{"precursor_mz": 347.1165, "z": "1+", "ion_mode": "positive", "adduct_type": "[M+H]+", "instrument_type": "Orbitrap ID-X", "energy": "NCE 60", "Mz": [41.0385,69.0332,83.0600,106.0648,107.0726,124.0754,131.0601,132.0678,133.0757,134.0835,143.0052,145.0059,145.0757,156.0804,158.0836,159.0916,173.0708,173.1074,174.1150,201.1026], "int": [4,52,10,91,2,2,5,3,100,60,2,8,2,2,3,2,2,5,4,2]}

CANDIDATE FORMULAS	C10H21Cl2FN6O2 (+1.5 ppm), C16H18N4O3S (-2.1 ppm), C10H17F3N4O6 (-2.3 ppm), C9H23N4O6PS (+4.7 ppm), C14H17F3N4OS (+4.9 ppm); 45 CHNOPSFCl formulas within 5 ppm
FORMULA	C16H18N4O3S
GROUPS	amide, aniline nitrogen, sulfonamide, benzene ring, pyrazole
SMILES	Cn1cc(S(=O)(=O)Nc2ccc3c(c2)N(C(=O)C2CC2)CC3)cn1
